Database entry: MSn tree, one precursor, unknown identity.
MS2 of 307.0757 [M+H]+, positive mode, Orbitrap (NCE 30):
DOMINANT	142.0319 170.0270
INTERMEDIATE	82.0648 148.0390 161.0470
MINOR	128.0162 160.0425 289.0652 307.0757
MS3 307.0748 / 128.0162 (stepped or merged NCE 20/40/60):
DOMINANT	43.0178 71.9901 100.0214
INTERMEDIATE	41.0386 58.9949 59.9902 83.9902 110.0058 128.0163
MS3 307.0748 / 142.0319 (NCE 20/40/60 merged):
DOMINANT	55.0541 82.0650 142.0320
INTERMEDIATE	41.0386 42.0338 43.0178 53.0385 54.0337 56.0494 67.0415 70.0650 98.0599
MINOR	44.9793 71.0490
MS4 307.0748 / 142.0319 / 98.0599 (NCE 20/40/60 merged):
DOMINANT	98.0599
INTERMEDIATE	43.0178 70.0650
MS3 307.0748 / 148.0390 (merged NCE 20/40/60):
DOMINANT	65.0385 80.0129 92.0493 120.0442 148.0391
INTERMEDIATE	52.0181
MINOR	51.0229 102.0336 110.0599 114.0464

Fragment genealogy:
C14H15N2O4S+, minus C9H9NO3 gives C5H6NOS+
C14H15N2O4S+, minus C8H7NO3 gives C6H8NOS+, minus CS gives C5H8NO+
C14H15N2O4S+, minus C6H9NO2S gives C8H6NO2+
formula	C14H14N2O4S
smiles	Cc1nc(SCC(=O)Nc2ccc3c(c2)OCO3)oc1C
